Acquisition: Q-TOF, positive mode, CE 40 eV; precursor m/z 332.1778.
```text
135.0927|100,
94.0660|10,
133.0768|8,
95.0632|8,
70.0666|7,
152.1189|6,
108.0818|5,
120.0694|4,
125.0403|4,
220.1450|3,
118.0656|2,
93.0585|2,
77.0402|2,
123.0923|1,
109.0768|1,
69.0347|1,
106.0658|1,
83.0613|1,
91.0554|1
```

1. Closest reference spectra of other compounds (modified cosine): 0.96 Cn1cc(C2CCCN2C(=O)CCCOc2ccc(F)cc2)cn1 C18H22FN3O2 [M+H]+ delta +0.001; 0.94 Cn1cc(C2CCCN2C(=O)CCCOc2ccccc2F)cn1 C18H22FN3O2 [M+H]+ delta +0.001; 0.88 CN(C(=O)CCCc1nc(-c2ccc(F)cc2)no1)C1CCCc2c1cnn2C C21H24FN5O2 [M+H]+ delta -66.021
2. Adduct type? [M+H]+
3. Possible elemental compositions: C18H22FN3O2 (+2.8 ppm), C8H20F3N9O2 (+4.0 ppm), C11H27F2N5S2 (+8.8 ppm); 37 CHNOPSFCl formulas within 10 ppm
4. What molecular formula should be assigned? C18H22FN3O2
5. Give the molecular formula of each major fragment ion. 125.0403 C7H6FO+; 70.0666 C4H8N+
6. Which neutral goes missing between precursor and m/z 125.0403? C11H17N3O
7. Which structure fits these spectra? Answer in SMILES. Cn1cc(C2CCCN2C(=O)CCCOc2cccc(F)c2)cn1
